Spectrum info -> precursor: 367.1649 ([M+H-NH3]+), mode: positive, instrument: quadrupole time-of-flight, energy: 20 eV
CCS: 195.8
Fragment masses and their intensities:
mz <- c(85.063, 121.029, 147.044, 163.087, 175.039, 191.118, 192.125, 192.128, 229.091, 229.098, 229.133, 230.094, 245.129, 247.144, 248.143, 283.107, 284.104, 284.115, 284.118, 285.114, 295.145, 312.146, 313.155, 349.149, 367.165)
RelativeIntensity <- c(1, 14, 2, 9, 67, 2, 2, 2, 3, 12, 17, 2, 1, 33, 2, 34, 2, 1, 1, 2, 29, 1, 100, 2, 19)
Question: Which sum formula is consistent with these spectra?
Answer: C21H25N3O4
Question: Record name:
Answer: 2-[2-({4-[(oxan-4-yl)amino]phenyl}carbamoyl)ethoxy]benzamide
Question: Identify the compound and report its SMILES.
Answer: NC(=O)c1ccccc1OCCC(=O)Nc1ccc(NC2CCOCC2)cc1
